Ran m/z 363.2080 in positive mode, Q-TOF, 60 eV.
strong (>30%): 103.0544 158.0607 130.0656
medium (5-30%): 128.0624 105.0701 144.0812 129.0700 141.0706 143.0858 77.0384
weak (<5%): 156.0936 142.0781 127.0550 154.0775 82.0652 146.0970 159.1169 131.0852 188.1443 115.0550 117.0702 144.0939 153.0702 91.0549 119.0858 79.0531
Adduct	[M+H]+
Formula	C23H26N2O2
Precursor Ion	C23H27N2O2+
Smiles	Cc1cccc(CC2(O)CCN(C(=O)c3cc4ccc(C)cc4[nH]3)CC2)c1
